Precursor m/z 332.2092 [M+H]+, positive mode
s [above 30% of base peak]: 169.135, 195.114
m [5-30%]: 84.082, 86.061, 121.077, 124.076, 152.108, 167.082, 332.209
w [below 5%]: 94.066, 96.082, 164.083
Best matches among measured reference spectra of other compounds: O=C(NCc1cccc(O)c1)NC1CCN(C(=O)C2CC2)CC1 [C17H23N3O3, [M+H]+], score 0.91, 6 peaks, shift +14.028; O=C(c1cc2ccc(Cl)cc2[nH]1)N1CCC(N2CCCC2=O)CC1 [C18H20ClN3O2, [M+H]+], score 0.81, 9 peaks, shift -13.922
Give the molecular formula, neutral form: C17H25N5O2
Precursor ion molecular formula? C17H26N5O2+
Sum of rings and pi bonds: 8
Functional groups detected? lactam, urea, piperidine, pyrazole
Translate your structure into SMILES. O=C(NC1CCc2cn[nH]c2C1)N1CCC(N2CCCC2=O)CC1
Which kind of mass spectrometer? Bruker timsTOF Pro 2
Which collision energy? 20/40/60 eV combined
CCS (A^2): 172.5
